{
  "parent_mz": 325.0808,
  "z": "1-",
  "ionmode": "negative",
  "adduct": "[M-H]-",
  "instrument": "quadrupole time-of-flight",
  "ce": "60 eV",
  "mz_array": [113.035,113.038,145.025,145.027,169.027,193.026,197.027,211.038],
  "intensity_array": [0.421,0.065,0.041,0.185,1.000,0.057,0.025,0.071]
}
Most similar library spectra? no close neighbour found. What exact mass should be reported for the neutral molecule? 326.0878. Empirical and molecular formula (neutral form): C15H13F3N2O3. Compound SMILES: FC(F)(F)c1cccc(-c2ccc(C(=O)NCC(=O)NC)o2)c1.
